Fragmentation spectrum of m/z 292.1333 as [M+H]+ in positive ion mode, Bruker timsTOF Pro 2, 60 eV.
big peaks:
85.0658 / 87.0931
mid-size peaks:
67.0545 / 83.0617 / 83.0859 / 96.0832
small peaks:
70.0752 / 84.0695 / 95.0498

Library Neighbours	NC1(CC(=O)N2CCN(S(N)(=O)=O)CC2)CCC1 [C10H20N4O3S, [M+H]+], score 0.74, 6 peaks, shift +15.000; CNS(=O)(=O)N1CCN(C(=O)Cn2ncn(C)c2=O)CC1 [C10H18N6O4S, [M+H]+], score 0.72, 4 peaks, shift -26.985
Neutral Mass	291.1253
Formula	C11H21N3O4S
Precursor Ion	C11H22N3O4S+
Fragments	95.0498 C6H7O+; 87.0931 C4H11N2+; 85.0658 C5H9O+; 84.0695 C4H8N2+; 83.0617 C4H7N2+; 67.0545 C5H7+
Groups	amide; sulfonamide; piperazine
Smiles	CNS(=O)(=O)N1CCN(C(=O)C2CCCCO2)CC1
Name	N-methyl-4-(oxane-2-carbonyl)piperazine-1-sulfonamide
